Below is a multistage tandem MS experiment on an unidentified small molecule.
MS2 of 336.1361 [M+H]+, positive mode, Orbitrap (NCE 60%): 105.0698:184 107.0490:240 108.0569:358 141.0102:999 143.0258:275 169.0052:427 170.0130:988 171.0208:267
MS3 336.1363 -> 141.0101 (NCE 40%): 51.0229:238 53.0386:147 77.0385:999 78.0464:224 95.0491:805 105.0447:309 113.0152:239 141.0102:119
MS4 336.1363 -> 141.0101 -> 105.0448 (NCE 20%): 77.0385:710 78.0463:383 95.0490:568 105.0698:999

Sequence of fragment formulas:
C18H23ClNO3+ -(C11H17NO2)-> C7H6ClO+
Formula	C18H22ClNO3
Smiles	CCOc1c(CNCC(O)c2ccccc2)cc(Cl)cc1OC
Name	2-[(5-chloro-2-ethoxy-3-methoxybenzyl)amino]-1-phenylethanol
